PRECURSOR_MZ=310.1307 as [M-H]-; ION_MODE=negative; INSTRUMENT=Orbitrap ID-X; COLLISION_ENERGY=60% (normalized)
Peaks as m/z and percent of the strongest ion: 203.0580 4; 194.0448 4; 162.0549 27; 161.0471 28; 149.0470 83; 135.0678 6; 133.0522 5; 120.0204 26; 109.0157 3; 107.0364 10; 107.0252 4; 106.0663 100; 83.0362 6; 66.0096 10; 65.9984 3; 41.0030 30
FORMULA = C16H17N5O2
GROUPS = amide; benzene ring; pyrimidine
SMILES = Cc1ccc(NC(=O)CCc2c(C)nc3nc[nH]n3c2=O)cc1
